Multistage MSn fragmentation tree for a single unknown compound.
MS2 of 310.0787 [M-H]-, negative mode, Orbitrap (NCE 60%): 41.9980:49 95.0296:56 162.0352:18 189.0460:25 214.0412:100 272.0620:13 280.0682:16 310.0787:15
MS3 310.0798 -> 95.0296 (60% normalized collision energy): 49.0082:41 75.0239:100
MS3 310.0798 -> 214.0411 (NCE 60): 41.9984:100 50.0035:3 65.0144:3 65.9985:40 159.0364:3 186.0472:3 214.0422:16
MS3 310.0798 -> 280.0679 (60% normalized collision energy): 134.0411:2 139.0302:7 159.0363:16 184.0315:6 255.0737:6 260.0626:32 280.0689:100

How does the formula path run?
C17H10F2N3O- -(C11H6FN3O)-> C6H4F-
C17H10F2N3O- -(CH2O)-> C16H8F2N3-
FORMULA	C17H11F2N3O
SMILES	c1cc(C(=O)Nc2cnc(-c3ccc(F)cc3)nc2)ccc1F
